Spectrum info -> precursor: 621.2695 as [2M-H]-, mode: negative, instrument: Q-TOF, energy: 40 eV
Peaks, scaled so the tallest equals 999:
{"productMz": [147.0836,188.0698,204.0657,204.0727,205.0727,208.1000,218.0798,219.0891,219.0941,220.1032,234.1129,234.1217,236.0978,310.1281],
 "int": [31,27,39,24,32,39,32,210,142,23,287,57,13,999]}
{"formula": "C15H21NO6", "fragments": "310.1281 C15H20NO6-, 234.1129 C13H16NO3-, 204.0657 C11H10NO3-", "groups": "carboxylic acid; amide; methoxy; benzene ring", "smiles": "COCCN(CC(=O)O)C(=O)c1cc(OC)c(C)c(OC)c1"}
